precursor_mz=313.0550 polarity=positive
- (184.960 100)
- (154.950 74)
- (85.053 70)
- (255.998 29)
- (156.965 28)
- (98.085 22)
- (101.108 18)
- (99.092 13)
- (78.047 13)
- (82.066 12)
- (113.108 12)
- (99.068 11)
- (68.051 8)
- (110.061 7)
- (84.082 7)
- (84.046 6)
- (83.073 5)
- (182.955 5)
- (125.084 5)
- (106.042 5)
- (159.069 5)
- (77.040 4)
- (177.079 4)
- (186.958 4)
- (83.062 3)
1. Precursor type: [M+H]+
2. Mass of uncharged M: 312.0473
3. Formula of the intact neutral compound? C13H17BrN2O2
4. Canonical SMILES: CC1CN(C(=O)COc2cccc(Br)c2)CCN1
5. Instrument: Bruker timsTOF Pro 2
6. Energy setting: 40 eV
7. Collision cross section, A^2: 160.9
